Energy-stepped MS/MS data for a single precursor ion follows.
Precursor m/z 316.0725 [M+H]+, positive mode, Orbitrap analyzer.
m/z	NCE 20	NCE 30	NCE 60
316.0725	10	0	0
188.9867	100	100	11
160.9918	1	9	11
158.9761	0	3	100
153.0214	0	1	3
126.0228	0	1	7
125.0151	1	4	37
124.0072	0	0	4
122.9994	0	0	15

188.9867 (C8H7Cl2O+) is most intense at low collision energy but is overtaken by 158.9761 (C7H5Cl2+) at high collision energy.
Identify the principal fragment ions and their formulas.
188.9867 C8H7Cl2O+, 160.9918 C7H7Cl2+, 158.9761 C7H5Cl2+, 125.0151 C7H6Cl+, 122.9994 C7H4Cl+
Chemical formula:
C12H15Cl2N5O
Translate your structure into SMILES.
CCCn1nnc(NCc2cc(Cl)cc(Cl)c2OC)n1
